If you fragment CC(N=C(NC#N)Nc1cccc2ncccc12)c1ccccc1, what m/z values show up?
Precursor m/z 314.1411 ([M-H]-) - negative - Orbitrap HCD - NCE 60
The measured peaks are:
143.0609[100], 41.0141[43]
